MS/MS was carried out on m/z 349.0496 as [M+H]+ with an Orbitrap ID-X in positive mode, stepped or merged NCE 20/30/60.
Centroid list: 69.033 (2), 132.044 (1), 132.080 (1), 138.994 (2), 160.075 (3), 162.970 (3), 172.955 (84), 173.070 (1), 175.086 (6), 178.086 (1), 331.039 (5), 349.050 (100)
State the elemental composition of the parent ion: C17H15Cl2N2O2+
What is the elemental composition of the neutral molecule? C17H14Cl2N2O2
Total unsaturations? 11
Contained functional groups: amide; lactam; benzene ring; aryl chloride
Which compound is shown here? 3,4-dichloro-N-[4-(2-oxo-1-pyrrolidinyl)phenyl]benzamide
Translate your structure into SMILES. O=C(Nc1ccc(N2CCCC2=O)cc1)c1ccc(Cl)c(Cl)c1
